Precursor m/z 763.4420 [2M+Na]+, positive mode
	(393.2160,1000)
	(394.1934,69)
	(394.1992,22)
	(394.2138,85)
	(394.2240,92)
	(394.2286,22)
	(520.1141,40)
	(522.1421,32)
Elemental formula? C22H30N2O3
Count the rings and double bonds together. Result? 9
Which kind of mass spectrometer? Bruker timsTOF Pro 2
Which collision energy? 40 eV
Collision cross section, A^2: 275.3
